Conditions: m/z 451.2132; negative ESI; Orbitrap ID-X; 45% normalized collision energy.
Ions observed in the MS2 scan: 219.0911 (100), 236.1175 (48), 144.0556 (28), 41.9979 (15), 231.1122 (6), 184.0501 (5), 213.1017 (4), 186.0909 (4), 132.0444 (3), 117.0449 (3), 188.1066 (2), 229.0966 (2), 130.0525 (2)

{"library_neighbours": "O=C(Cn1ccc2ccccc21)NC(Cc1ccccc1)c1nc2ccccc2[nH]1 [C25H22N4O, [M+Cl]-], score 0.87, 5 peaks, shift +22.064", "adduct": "[M-H]-", "neutral_mass": "452.2212", "candidate_formulas": "C28H28N4O2 (-1.7 ppm), C21H25FN10O (+1.8 ppm), C14H33N10O3PS (+2.1 ppm), C22H33ClF4N2O (-2.8 ppm), C19H35F2N4O2PS (+4.1 ppm); 77 CHNOPSFCl formulas within 5 ppm", "formula": "C28H28N4O2", "precursor_ion": "C28H27N4O2-", "fragments": "236.1175 C15H14N3-; 231.1122 C13H15N2O2-; 219.0911 C15H11N2-; 144.0556 C8H6N3-; 41.9979 CNO-", "diagnostic_ions": "41.9979 = cyanate", "smiles": "CC(C)C(C(=O)NC(Cc1ccccc1)c1nc2ccccc2[nH]1)N1Cc2ccccc2C1=O"}
